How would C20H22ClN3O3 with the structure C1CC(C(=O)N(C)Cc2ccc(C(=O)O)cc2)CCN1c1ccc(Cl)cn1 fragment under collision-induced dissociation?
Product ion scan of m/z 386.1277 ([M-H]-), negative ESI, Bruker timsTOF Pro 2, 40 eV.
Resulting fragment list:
- LARGE: 127.007 153.023
- MEDIUM: 126.012 186.093 195.070 221.048 252.090
- SMALL: 124.077 146.061 151.990 159.092 171.069 193.056 231.068
